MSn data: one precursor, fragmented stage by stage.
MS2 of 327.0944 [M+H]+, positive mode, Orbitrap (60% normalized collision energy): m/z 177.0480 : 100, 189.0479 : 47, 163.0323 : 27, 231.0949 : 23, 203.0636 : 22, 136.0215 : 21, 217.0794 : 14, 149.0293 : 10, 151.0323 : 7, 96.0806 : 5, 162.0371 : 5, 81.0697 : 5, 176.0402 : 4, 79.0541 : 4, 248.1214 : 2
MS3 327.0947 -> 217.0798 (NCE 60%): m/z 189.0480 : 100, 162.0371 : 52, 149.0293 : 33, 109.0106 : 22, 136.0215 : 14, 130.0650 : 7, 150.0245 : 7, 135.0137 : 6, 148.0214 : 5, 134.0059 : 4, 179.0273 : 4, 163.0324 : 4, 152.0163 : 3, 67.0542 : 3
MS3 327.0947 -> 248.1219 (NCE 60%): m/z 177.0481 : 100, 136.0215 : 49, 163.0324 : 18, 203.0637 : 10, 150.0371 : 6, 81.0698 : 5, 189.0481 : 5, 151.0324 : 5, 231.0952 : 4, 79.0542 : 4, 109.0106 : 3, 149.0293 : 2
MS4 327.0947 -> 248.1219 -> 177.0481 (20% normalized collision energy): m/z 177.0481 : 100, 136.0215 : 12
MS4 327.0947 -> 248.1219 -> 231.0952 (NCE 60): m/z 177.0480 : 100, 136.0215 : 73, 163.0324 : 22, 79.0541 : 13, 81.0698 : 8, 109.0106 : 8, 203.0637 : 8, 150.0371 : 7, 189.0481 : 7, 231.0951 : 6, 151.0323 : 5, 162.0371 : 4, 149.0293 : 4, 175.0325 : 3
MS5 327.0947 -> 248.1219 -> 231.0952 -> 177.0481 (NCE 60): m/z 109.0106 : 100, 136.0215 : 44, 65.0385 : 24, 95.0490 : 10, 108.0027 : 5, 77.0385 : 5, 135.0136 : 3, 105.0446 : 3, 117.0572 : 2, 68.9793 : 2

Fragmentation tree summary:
C13H19N4O2S2+ -(CH6N2O2S)-> C12H13N2S+
C13H19N4O2S2+ -(HNO2S)-> C13H18N3S+ -(C4H9N)-> C9H9N2S+
C13H19N4O2S2+ -(HNO2S)-> C13H18N3S+ -(H3N)-> C13H15N2S+ -(C4H6)-> C9H9N2S+
1. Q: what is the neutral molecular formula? C13H18N4O2S2
2. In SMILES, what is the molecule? C1C(CNS(N)(=O)=O)CCCN1c1nc2ccccc2s1
